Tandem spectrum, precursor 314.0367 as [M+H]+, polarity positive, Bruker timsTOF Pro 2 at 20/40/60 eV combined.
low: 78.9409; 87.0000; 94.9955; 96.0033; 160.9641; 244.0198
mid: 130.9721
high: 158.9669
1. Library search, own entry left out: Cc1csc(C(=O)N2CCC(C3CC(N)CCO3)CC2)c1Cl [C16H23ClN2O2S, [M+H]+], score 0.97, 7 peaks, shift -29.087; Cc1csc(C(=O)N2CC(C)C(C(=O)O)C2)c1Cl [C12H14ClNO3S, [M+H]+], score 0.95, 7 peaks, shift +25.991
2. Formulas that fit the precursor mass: C7H15ClF3N3OS2 (-0.9 ppm), C12H12ClN3O3S (+2.0 ppm), C9H7F4N3O5 (-8.8 ppm); 75 CHNOPSFCl formulas within 10 ppm
3. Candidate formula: C12H12ClN3O3S
4. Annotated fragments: 158.9669 C6H4ClOS+, 130.9721 C5H4ClS+
5. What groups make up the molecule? amide; morpholine; thiophene; aryl chloride
6. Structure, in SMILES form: Cc1csc(C(=O)N2CCOCC2c2ncon2)c1Cl
